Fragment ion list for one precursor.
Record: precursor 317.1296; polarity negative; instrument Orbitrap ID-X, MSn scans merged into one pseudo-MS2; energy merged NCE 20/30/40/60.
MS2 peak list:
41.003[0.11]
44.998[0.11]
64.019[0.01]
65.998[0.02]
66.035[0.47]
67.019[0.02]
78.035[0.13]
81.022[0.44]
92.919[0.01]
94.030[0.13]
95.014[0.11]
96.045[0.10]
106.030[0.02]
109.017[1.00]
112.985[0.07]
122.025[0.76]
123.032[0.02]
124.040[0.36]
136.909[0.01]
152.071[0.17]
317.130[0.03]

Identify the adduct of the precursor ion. [M-H]-. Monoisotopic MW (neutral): 318.1380. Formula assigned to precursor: C17H18FN2O3-. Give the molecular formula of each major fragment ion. 152.071 C8H10NO2-, 124.040 C6H6NO2-, 122.025 C6H4NO2-, 94.030 C5H4NO-, 78.035 C5H4N-. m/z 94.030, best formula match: C5H4NO-. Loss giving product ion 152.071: C9H8FNO. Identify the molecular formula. C17H19FN2O3. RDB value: 9. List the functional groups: amide, benzene ring, pyridine, aryl fluoride. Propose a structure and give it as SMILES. CCOc1cn(C)c(C(=O)NCCc2ccc(F)cc2)cc1=O.
